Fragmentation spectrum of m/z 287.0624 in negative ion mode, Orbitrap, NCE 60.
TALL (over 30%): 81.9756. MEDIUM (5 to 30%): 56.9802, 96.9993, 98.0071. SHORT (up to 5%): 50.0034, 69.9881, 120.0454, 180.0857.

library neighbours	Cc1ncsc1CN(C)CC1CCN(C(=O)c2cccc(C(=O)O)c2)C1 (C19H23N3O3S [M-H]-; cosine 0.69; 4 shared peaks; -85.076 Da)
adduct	[M-H]-
candidate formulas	C11H19Cl2FO3 (+0.5 ppm), C8H7F3N8O (+0.6 ppm), C12H17ClN2O2S (-0.9 ppm); 26 CHNOPSFCl formulas within 5 ppm
formula	C12H17ClN2O2S
fragments	98.0071 C4H4NS-; 96.9993 C4H3NS-; 81.9756 C3NS-
rdbe	5
groups	carboxylic acid, tertiary amine, piperidine, thiazole, aryl chloride
smiles	CCC1(C(=O)O)CCN(Cc2ncc(Cl)s2)CC1
